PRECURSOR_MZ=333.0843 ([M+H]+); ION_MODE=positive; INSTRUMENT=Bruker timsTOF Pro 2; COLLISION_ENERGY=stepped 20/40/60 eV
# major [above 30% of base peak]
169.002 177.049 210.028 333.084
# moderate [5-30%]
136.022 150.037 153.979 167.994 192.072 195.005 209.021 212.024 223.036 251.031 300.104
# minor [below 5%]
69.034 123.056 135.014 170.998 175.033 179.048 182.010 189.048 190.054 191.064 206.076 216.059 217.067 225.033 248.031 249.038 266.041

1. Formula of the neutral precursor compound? C15H16N4OS2
2. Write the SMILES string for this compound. Cc1nc(SCc2nnc(C3CC3)o2)c2c(C)c(C)sc2n1
